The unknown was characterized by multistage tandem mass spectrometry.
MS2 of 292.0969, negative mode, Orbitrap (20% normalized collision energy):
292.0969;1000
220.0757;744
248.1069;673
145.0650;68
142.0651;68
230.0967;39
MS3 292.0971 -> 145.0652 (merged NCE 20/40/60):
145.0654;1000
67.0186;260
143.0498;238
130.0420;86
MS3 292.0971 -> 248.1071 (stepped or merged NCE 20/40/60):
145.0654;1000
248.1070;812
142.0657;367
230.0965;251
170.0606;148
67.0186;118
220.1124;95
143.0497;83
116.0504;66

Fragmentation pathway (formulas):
C18H14NO3- -(CO2)-> C17H14NO-
1. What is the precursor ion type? [M-H]-
2. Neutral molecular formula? C18H15NO3
3. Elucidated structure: O=C(O)CCc1nc(-c2ccccc2)c(-c2ccccc2)o1
4. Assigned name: oxaprozin
